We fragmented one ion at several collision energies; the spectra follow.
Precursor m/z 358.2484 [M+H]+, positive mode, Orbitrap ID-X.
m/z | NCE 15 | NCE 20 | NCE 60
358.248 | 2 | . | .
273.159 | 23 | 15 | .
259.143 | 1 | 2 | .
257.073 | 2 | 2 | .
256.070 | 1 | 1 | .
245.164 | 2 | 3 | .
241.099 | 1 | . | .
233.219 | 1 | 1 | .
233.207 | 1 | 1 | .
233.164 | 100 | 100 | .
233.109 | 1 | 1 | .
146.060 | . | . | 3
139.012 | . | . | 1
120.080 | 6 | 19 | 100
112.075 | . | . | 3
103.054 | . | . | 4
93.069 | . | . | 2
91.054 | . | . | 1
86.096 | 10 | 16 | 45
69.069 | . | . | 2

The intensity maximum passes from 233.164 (C14H21N2O+) at low energy to 120.080 (C8H10N+) at high energy.
1. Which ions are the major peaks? 273.159 C16H21N2O2+; 233.164 C14H21N2O+; 120.080 C8H10N+; 86.096 C5H12N+
2. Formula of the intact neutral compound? C21H31N3O2
3. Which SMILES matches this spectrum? O=C(NC1CCCCC1)NC(Cc1ccccc1)C(=O)N1CCCCC1
